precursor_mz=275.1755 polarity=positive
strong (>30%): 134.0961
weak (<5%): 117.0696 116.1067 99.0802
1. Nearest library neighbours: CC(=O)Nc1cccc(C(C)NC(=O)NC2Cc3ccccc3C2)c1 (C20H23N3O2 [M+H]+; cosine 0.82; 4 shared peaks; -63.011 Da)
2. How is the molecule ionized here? [M+H]+
3. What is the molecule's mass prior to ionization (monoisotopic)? 274.1681
4. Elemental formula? C16H22N2O2
5. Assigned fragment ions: 134.0961 C9H12N+, 116.1067 C6H14NO+, 99.0802 C6H11O+
6. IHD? 7
7. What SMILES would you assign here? O=C(NCC1CCOCC1)NC1(c2ccccc2)CC1
8. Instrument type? Orbitrap ID-X
9. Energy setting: 20% (normalized)
